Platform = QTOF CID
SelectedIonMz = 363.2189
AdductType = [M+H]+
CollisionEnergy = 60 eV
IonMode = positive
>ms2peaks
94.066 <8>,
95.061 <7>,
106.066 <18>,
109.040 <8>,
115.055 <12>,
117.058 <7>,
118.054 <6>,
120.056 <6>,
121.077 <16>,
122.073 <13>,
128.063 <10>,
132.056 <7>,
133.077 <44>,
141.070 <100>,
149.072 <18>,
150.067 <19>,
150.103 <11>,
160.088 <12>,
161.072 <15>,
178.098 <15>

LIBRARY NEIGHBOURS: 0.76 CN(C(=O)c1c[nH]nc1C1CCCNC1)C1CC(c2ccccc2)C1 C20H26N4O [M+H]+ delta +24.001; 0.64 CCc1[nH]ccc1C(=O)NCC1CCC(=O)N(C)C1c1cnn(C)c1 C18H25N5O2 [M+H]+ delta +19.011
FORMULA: C22H26N4O
RDBE: 12
SMILES: c1(C2CCCNC2)n[nH]cc1C(=O)NC(C)Cc1ccc2ccccc2c1
